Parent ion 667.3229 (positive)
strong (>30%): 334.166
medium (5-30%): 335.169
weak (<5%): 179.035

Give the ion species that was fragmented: [2M+H]+
Neutral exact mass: 333.1576
What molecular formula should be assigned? C18H23NO5
Substructures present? carboxylic acid, amide, benzene ring, pyrrolidine
Annotated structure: CC1N(C(=O)c2cccc(OCC(=O)O)c2)CCC12CCOCC2
MS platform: Bruker timsTOF Pro 2
Collision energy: stepped 20/40/60 eV
CCS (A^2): 251.2
